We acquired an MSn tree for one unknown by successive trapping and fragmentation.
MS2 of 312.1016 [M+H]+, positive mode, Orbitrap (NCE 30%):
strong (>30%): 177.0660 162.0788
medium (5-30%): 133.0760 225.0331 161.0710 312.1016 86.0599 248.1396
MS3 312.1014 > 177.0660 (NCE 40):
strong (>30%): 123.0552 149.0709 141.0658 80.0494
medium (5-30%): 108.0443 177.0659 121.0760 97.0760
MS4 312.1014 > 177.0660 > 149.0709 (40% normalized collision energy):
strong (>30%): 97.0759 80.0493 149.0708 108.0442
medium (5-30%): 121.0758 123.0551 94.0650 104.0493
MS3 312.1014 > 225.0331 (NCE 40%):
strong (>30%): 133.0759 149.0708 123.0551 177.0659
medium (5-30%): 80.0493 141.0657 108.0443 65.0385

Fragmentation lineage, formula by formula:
C13H18N3O4S+ -(C4H9NO)-> C9H9N2O3S+
Formula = C13H17N3O4S
Smiles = Cc1[nH]nc(-c2ccc(S(=O)(=O)N3CCOCC3)o2)c1C
Name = 4-{[5-(3,4-DIMETHYL-1H-PYRAZOL-5-YL)FURAN-2-YL]SULFONYL}MORPHOLINE
